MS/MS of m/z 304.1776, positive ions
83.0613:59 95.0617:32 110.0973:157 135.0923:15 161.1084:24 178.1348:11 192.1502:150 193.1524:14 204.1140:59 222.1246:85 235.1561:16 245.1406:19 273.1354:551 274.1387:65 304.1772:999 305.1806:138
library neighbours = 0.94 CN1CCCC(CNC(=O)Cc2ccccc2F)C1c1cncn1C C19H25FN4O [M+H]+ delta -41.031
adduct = [M+H]+
neutral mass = 303.1695
candidate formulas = C12H22FN5O3 (-1.1 ppm), C15H21N5O2 (+2.6 ppm), C15H29NOS2 (+4.2 ppm); 14 CHNOPSFCl formulas within 10 ppm
formula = C15H21N5O2
precursor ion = C15H22N5O2+
fragments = 273.1354 C14H17N4O2+; 222.1246 C11H16N3O2+; 204.1140 C11H14N3O+; 192.1502 C11H18N3+; 110.0973 C7H12N+; 95.0617 C5H7N2+; 83.0613 C4H7N2+
smiles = CN1CCCC(CNC(=O)c2ccon2)C1c1cncn1C
name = N-{[(2R,3S)-1-methyl-2-(1-methyl-1H-imidazol-5-yl)piperidin-3-yl]methyl}-1,2-oxazole-3-carboxamide
instrument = Bruker timsTOF Pro 2
collision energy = 20 eV
ccs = 171.9
